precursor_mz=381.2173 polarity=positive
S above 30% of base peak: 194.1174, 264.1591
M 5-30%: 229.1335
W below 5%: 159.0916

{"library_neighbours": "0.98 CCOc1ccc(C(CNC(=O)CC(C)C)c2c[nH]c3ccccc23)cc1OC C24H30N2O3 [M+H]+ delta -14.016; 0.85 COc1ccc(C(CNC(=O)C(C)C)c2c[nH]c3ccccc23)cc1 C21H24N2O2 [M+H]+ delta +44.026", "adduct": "[M+H]+", "neutral_mass": "380.2100", "formula": "C23H28N2O3", "fragments": "264.1591 C15H22NO3+; 229.1335 C14H17N2O+; 194.1174 C11H16NO2+; 159.0916 C10H11N2+", "rdbe": "11", "smiles": "CCOc1ccc(C(CNC(=O)C(C)C)c2c[nH]c3ccccc23)cc1OC", "instrument": "Orbitrap ID-X", "collision_energy": "20% (normalized)"}
